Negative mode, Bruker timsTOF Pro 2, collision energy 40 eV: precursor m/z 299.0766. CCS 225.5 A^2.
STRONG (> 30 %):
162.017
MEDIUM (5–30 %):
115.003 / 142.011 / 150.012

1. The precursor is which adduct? [M-H]-
2. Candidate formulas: C12H11F3N4O2 (+1.6 ppm), C13H16O8 (-2.1 ppm), C9H21ClN4OS2 (-2.2 ppm), C10H16F3N2O3P (-4.0 ppm), C12H23Cl2O2P (+8.7 ppm); 49 CHNOPSFCl formulas within 10 ppm
3. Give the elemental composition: C12H11F3N4O2
4. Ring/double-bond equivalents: 8
5. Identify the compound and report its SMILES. O=C(NCCOc1ccc(C(F)(F)F)cn1)c1cc[nH]n1
